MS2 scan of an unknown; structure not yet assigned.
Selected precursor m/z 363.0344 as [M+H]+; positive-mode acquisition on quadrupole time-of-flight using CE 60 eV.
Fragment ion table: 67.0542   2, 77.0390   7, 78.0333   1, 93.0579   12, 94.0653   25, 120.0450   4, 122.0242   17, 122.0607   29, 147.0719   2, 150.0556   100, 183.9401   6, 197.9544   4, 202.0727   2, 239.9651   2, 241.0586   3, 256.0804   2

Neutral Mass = 362.0266
Formula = C16H15BrN2O3
Groups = amide; benzene ring; aryl bromide
Smiles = O=C(c1coc(C2CCC2)n1)N1CCOc2c(Br)cccc21
Name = 8-bromo-4-(2-cyclobutyl-1,3-oxazole-4-carbonyl)-3,4-dihydro-2H-1,4-benzoxazine
